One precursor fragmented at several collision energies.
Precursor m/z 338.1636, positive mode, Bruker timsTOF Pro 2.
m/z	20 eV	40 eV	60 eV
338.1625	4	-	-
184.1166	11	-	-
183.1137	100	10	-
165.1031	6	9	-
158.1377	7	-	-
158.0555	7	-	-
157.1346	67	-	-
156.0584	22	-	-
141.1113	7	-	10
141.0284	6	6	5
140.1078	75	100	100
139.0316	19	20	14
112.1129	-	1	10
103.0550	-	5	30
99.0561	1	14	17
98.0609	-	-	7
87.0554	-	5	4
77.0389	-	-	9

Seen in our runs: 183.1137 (C9H15N2O2+) tops the low-energy scan, 140.1078 (C8H14NO+) tops the high-energy scan.
Which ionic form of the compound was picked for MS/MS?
[M+H]+
Label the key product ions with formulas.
183.1137 C9H15N2O2+; 157.1346 C8H17N2O+; 156.0584 C8H11ClN+; 140.1078 C8H14NO+; 139.0316 C8H8Cl+; 103.0550 C8H7+; 99.0561 C4H7N2O+
Composition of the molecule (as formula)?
C17H24ClN3O2
Structure, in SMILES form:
CC(NC(=O)NCCN1CCCCCC1=O)c1ccccc1Cl
